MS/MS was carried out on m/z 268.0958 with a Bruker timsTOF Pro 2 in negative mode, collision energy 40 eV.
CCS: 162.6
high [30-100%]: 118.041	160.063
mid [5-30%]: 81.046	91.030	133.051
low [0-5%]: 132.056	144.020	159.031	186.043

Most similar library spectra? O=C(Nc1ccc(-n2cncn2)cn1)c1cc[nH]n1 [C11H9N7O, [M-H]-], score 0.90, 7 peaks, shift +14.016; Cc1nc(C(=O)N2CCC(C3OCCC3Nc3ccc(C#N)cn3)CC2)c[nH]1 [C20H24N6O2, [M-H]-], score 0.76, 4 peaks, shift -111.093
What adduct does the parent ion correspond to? [M-H]-
So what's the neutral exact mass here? 269.1025
Elemental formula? C12H11N7O
Record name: 1-methyl-N-[6-(1H-1,2,4-triazol-1-yl)pyridin-3-yl]-1H-pyrazole-4-carboxamide
What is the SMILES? Cn1cc(C(=O)Nc2ccc(-n3cncn3)nc2)cn1
